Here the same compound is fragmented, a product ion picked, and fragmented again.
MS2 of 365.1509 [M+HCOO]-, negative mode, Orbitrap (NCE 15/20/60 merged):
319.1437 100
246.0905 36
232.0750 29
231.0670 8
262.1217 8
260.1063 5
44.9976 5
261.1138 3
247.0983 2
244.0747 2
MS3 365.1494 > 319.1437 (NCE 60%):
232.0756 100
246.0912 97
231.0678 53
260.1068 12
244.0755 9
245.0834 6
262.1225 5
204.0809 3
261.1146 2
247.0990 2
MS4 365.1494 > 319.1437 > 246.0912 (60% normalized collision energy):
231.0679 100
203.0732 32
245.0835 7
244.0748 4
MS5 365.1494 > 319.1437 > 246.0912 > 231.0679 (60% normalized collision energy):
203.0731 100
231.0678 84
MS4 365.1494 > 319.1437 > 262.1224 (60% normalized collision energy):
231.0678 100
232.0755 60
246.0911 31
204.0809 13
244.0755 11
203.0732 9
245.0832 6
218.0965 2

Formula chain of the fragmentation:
C21H21N2O4- -(CH2O2)-> C20H19N2O2- -(C3H7NO)-> C17H12NO- -(CH3)-> C16H9NO-
C21H21N2O4- -(CH2O2)-> C20H19N2O2- -(C2H3NO)-> C18H16NO-
Q: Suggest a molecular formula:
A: C20H20N2O2
Q: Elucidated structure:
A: COc1cccc(-c2[nH]c3ccccc3c2C2CCC(=O)N2C)c1
